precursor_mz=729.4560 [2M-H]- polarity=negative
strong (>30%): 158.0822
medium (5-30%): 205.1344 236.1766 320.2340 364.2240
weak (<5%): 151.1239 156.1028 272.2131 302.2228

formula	C19H31N3O4
name	2-{3-[3,5-dimethyl-1-(2-methylpropyl)-1H-pyrazol-4-yl]-N-(oxan-4-yl)propanamido}acetic acid
smiles	Cc1nn(CC(C)C)c(C)c1CCC(=O)N(CC(=O)O)C1CCOCC1
instrument	Bruker timsTOF Pro 2
collision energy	60 eV
ccs	273.6
